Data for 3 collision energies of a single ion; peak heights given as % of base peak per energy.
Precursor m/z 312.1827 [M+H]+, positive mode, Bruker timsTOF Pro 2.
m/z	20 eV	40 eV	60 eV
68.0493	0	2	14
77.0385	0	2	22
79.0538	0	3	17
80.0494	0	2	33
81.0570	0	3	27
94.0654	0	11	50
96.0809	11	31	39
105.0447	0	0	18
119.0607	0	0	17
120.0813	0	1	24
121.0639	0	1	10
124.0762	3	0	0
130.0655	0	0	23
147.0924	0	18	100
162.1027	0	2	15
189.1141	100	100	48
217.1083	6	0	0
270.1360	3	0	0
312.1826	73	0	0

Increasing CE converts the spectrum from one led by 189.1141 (C10H13N4+) to one led by 147.0924 (C9H11N2+).
{"fragments": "189.1141 C10H13N4+, 147.0924 C9H11N2+, 130.0655 C9H8N+, 119.0607 C7H7N2+, 105.0447 C6H5N2+, 96.0809 C6H10N+, 94.0654 C6H8N+, 81.0570 C5H7N+", "formula": "C17H21N5O", "name": "rac-(1R,5R)-1-{3-[5-(pyrrolidin-1-yl)pyridin-2-yl]-1,2,4-oxadiazol-5-yl}-3-azabicyclo[3.2.0]heptane", "smiles": "c1cc(-c2noc(C34CCC3CNC4)n2)ncc1N1CCCC1"}
